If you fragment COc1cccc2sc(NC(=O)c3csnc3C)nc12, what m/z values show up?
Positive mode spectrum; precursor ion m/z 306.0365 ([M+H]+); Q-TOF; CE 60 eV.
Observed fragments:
strong (>30%): 126.0012 [C5H4NOS+] 84.9746
medium (5-30%): 98.0062 [C4H4NS+] 166.0195 [C7H6N2OS+]
weak (<5%): 191.9996 [C8H4N2O2S+]
